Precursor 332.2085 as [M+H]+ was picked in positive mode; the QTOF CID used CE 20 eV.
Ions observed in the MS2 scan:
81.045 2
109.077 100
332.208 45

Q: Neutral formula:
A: C17H25N5O2
Q: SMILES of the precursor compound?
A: CCn1cncc1CN1CCCC(O)(Cc2nc(C3CC3)no2)C1
